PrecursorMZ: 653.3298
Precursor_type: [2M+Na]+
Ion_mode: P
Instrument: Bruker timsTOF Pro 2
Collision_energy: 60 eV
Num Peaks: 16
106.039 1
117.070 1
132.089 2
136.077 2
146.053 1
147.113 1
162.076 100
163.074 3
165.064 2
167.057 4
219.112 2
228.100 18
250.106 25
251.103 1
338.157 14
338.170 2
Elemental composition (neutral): C16H21N5O2
Ion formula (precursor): C32H42N10NaO4+
SMILES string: CC(C)(C(=O)O)C(NCc1nnnn1C1CC1)c1ccccc1
